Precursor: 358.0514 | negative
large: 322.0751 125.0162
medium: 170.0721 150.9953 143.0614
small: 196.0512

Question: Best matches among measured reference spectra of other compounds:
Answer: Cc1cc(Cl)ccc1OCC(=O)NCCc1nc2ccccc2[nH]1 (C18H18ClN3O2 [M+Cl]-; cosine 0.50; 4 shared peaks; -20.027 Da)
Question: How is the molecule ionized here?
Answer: [M+Cl]-
Question: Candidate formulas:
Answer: C17H14N3O2P (-1.1 ppm), C13H19F2NO2S2 (-1.6 ppm), C18H14ClN3O (-1.7 ppm), C13H14ClF4N3 (+2.4 ppm), C9H16F3NO8 (-2.5 ppm); 29 CHNOPSFCl formulas within 5 ppm
Question: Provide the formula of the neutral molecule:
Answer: C18H14ClN3O
Question: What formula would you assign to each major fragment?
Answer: 322.0751 C18H13ClN3O-, 170.0721 C10H8N3-, 150.9953 C8H4ClO-, 125.0162 C7H6Cl-
Question: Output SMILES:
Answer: c1ccc(-c2ncc(NC(=O)Cc3ccc(Cl)cc3)cn2)cc1
Question: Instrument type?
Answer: Orbitrap ID-X, MSn scans merged into one pseudo-MS2
Question: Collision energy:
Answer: merged NCE 15/20/40/60
